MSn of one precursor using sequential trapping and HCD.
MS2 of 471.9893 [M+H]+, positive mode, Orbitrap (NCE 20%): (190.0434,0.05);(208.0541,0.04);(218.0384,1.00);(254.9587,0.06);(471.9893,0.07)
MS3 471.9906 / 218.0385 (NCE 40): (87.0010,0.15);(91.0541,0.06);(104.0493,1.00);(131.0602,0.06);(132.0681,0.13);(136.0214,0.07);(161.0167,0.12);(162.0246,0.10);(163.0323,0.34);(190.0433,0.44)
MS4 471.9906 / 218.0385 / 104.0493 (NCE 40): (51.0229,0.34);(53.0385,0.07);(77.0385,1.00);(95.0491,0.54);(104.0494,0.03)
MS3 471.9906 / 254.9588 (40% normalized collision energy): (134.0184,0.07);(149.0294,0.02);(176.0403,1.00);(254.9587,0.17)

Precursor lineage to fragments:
C19H15BrN5OS2+, minus C9H7BrN2S gives C10H8N3OS+
C19H15BrN5OS2+, minus C10H7N3OS gives C9H8BrN2S+
Formula: C19H14BrN5OS2
Smiles: O=C(CSc1ncn(-c2ccccc2)n1)Nc1nc(-c2ccc(Br)cc2)cs1
